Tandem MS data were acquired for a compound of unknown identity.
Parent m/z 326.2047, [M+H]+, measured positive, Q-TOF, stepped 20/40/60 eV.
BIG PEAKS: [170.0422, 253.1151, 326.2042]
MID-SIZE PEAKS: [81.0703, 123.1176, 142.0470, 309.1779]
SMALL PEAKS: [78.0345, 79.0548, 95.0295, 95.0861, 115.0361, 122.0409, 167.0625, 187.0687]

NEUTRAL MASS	325.1966
PRECURSOR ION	C17H26F2N3O+
FRAGMENTS	309.1779 C17H23F2N2O+; 253.1151 C13H15F2N2O+; 170.0422 C8H6F2NO+; 142.0470 C7H6F2N+; 123.1176 C9H15+; 81.0703 C6H9+
NEUTRAL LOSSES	H3N (ammonia) to 309.1779
FORMULA	C17H25F2N3O
RDBE	6
GROUPS	amide, secondary amine, pyridine, piperidine
NAME	6-(1,1-difluoroethyl)-N-(2,2,6,6-tetramethylpiperidin-4-yl)pyridine-3-carboxamide
SMILES	CC1(C)CC(NC(=O)c2ccc(C(C)(F)F)nc2)CC(C)(C)N1
